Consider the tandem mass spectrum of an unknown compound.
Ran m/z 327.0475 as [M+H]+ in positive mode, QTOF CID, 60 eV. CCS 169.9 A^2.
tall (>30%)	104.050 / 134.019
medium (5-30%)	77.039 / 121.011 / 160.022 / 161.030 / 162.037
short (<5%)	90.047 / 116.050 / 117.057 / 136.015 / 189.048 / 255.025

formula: C13H14N2O4S2
smiles: c1(-c2ccccc2)nc(S(=O)(=O)N(C)C(C)C(=O)O)cs1
name: 2-(N-methyl-2-phenyl-1,3-thiazole-4-sulfonamido)propanoic acid
